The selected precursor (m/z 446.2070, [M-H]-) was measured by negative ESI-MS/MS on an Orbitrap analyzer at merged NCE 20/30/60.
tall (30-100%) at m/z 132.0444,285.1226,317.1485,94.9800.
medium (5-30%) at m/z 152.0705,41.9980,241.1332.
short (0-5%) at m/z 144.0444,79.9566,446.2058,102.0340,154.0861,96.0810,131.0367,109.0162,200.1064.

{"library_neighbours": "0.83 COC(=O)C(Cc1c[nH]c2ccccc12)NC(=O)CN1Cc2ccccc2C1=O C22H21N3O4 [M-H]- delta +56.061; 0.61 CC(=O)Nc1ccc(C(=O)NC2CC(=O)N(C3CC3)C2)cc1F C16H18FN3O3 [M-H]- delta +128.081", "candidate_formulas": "C15H31F2N5O8 (+0.5 ppm), C17H28F3N9S (+0.5 ppm), C16H35F2N5O3S2 (-1.5 ppm), C18H39ClNO7P (-2.2 ppm), C26H29N3O4 (-3.4 ppm); 68 CHNOPSFCl formulas within 5 ppm", "formula": "C26H29N3O4", "class": "Carboxylic acids and derivatives", "groups": "ester, amide, lactam, methoxy, benzene ring, indole", "name": "EiM08-03966", "smiles": "COC(=O)C(Cc1c[nH]c2ccccc12)NC(=O)C(CC(C)C)N1Cc2ccccc2C1=O"}
